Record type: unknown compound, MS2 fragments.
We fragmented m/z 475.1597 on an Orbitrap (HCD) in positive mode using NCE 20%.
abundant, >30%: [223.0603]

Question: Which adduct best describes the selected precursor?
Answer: [M+H]+
Question: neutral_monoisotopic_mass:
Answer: 474.1526
Question: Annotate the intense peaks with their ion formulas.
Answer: 223.0603 C11H11O5+
Question: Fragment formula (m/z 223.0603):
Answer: C11H11O5+
Question: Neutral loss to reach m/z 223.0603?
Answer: C13H16O5
Question: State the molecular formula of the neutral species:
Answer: C24H26O10
Question: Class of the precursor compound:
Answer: Benzene and substituted derivatives / Benzophenones
Question: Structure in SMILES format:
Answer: COC(=O)c1cc(OC)cc(OC)c1C(=O)c1c(OC)cc2c(c1O)C1CCC(O)C(C)(O2)O1
